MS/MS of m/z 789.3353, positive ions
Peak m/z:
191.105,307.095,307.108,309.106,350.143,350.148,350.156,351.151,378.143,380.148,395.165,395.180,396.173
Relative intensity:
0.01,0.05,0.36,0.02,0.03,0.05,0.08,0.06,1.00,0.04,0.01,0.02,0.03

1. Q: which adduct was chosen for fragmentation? [2M+H]+
2. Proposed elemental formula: C21H22N4O4
3. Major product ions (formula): 378.143 C21H20N3O4+, 350.148 C20H20N3O3+, 307.108 C18H15N2O3+
4. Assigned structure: CC(=O)N1CCc2cc(C(=O)Nc3cccc(C(=O)N(C)CC(N)=O)c3)ccc21
5. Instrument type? Bruker timsTOF Pro 2
6. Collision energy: 40 eV
7. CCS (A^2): 269.4
